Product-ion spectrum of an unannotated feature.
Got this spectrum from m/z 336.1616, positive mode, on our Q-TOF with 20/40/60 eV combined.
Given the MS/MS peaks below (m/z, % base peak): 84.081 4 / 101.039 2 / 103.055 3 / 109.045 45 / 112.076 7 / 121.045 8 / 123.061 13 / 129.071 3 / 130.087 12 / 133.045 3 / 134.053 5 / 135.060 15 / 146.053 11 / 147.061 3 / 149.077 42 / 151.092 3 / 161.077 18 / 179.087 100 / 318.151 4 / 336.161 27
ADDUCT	[M+H]+
PRECURSOR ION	C18H23FNO4+
FRAGMENTS	179.087 C11H12FO+, 161.077 C11H10F+, 149.077 C10H10F+, 135.060 C9H8F+, 109.045 C7H6F+
DIAGNOSTIC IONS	109.045 = fluorobenzyl
FORMULA	C18H22FNO4
GROUPS	carboxylic acid, amide, benzene ring, piperidine, aryl fluoride
SMILES	O=C(O)C1CCCN(C(=O)C2(c3cccc(F)c3)CCOCC2)C1
